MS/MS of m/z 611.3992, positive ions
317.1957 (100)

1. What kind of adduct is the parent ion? [2M+Na]+
2. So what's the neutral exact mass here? 294.2056
3. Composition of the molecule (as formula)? C15H26N4O2
4. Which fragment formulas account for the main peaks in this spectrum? 317.1957 C15H26N4NaO2+
5. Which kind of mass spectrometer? Bruker timsTOF Pro 2
6. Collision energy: 60 eV
7. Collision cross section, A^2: 245.4
